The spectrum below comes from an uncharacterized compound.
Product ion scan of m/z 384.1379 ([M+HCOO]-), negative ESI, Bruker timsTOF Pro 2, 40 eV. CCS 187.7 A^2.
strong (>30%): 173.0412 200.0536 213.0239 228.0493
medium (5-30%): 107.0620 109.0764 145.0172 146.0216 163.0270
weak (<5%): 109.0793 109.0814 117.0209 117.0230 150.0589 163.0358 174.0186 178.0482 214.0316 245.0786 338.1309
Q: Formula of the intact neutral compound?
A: C16H19F2N3O3
Q: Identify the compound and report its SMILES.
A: COc1cc(CNC(=O)N2CCC(C#N)CC2)ccc1OC(F)F
